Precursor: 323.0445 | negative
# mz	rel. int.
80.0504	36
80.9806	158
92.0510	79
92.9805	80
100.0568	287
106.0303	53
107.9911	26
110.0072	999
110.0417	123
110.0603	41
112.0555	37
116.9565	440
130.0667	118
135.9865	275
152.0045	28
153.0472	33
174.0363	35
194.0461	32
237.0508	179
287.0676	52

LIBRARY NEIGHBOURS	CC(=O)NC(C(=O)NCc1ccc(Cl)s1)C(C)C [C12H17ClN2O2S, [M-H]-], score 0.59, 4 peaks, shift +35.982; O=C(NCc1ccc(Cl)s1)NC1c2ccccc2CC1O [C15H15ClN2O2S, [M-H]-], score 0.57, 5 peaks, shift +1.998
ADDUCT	[M-H]-
CANDIDATE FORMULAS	C12H15ClF2N2O2S (+2.1 ppm), C8H5F5N8O (+3.5 ppm), C7H18ClFN4O3S2 (+7.7 ppm), C8H11F2N6O4P (-9.2 ppm); 100 CHNOPSFCl formulas within 10 ppm
FORMULA	C12H15ClF2N2O2S
FRAGMENTS	237.0508 C11H10FN2OS-, 135.9865 C6H2NOS-, 110.0072 C5H4NS-, 100.0568 C5H7FN-, 80.9806 C4HS-
SMILES	O=C(NCc1ccc(Cl)s1)N1CCC(F)(F)C(CO)C1
INSTRUMENT	Bruker timsTOF Pro 2
COLLISION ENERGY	40 eV
CCS	166.8
